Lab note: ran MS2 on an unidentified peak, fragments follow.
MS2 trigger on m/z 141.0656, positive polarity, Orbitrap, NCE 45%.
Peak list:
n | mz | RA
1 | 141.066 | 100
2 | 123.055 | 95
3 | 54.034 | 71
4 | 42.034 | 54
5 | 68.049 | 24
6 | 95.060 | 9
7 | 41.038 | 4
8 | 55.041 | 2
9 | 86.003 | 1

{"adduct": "[M+H]+", "neutral_losses": "H2O (water) to 123.055; CH2O2 (formic acid (or H2O + CO)) to 95.060", "formula": "C6H8N2O2", "smiles": "Cc1cn(C)nc1C(=O)O", "name": "1,4-Dimethyl-1H-pyrazole-3-carboxylic acid"}
